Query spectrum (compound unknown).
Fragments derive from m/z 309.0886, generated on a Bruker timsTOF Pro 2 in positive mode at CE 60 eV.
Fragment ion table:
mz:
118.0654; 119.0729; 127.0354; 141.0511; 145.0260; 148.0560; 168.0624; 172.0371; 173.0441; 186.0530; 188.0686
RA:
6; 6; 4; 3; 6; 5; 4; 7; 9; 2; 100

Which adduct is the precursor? [M+H]+. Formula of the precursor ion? C12H16F3N2O2S+. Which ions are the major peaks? 188.0686 C9H9F3N+, 172.0371 C8H5F3N+, 145.0260 C7H4F3+, 119.0729 C8H9N+, 118.0654 C8H8N+. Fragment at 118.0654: C8H8N+. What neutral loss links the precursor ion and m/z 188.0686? C3H7NO2S. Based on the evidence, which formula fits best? C12H15F3N2O2S. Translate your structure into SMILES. CS(=O)(=O)N1CCN(c2cccc(C(F)(F)F)c2)CC1. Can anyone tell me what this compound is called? 1-methanesulfonyl-4-[3-(trifluoromethyl)phenyl]piperazine.
